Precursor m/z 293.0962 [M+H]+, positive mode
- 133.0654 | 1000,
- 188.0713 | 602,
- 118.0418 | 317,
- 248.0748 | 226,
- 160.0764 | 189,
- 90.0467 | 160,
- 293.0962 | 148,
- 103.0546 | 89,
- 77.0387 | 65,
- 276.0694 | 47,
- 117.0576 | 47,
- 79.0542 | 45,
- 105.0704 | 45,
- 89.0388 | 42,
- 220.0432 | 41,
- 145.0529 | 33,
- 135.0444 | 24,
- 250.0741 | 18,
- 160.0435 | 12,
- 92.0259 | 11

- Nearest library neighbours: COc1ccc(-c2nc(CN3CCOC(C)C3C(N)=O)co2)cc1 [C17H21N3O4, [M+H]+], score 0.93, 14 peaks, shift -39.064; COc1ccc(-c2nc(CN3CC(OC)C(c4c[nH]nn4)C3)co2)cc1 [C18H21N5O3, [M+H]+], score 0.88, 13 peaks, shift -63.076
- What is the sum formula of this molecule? C14H16N2O3S
- Annotate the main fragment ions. 276.0694 C14H14NO3S+, 248.0748 C13H14NO2S+, 188.0713 C11H10NO2+, 160.0764 C10H10NO+, 117.0576 C8H7N+, 90.0467 C7H6+, 79.0542 C6H7+, 77.0387 C6H5+
- Neutral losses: H3N (ammonia) to 276.0694, CH3NO (formamide (or NH3 + CO)) to 248.0748
- Determine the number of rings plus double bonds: 8
- Which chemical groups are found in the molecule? amide, methoxy, thioether, benzene ring
- What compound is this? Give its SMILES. O(C)c1ccc(-c2nc(CSC(C)C(N)=O)co2)cc1
- MS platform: Bruker timsTOF Pro 2
- Which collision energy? 20/40/60 eV combined
- CCS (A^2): 164.9
